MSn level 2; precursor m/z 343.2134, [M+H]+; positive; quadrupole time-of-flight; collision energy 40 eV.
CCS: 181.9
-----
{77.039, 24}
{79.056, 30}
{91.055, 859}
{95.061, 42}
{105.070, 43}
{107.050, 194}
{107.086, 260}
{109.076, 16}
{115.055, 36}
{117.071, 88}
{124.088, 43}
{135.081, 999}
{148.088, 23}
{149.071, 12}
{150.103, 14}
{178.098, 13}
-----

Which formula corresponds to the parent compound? C19H26N4O2. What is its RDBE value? 9. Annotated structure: CCOc1ccccc1CN(C)C(=O)C1CNCC1c1cnn(C)c1.
